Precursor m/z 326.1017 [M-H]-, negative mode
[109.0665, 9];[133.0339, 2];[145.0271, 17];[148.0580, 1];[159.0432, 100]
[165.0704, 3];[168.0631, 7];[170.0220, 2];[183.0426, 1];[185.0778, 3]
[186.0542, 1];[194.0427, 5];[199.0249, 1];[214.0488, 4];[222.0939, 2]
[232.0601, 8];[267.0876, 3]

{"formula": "C16H16F3NO3", "smiles": "O=C(O)CN(Cc1ccc(C(F)(F)F)cc1)C(=O)C1CC=CC1", "instrument": "Bruker timsTOF Pro 2", "collision_energy": "40 eV", "ccs": "176.6"}
